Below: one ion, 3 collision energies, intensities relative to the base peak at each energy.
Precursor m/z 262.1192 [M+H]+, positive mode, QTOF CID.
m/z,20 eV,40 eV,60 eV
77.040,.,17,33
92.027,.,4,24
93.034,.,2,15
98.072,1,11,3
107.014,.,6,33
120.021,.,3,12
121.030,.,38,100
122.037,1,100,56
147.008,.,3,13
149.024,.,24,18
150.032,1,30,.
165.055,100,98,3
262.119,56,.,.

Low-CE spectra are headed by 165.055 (C9H9O3+); high-CE spectra are headed by 121.030 (C7H5O2+).
1. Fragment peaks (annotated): 165.055 C9H9O3+, 149.024 C8H5O3+, 147.008 C8H3O3+, 122.037 C5H4N3O+, 121.030 C7H5O2+, 98.072 C4H8N3+, 93.034 C6H5O+, 77.040 C6H5+
2. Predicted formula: C13H15N3O3
3. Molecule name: 2,3-dimethoxy-N-(1-methyl-1H-pyrazol-4-yl)benzamide
4. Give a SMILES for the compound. COc1cccc(C(=O)Nc2cnn(C)c2)c1OC
